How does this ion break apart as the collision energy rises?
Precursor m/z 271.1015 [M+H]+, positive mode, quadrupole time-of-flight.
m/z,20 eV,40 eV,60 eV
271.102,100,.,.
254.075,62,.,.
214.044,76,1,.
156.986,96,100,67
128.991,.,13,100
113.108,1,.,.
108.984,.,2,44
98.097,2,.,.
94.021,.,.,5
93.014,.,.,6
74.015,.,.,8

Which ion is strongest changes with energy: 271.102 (C13H17ClFN2O+) at the low end, 128.991 (C6H3ClF+) at the high end.
{"formula": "C13H16ClFN2O", "smiles": "C1(C)CN(C(=O)c2c(F)cccc2Cl)CC(C)N1"}
